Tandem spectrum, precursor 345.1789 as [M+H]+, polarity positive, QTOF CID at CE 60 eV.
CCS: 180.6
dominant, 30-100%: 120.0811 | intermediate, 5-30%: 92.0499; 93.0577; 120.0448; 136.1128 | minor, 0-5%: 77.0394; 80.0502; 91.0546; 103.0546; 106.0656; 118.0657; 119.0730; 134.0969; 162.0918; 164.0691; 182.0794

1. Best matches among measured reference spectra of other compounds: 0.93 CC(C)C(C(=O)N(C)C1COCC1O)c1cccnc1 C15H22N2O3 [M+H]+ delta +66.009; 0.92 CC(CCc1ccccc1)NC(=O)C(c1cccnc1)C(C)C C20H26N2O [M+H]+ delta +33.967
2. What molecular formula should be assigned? C17H23F3N2O2
3. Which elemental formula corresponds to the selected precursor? C17H24F3N2O2+
4. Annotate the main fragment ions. 120.0811 C8H10N+, 120.0448 C7H6NO+, 93.0577 C6H7N+
5. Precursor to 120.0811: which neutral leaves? C9H14F3NO2
6. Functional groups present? amide; alcohol; pyridine; piperidine; trifluoromethyl
7. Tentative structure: CC(C)C(C(=O)N1CCC(CO)(C(F)(F)F)CC1)c1cccnc1
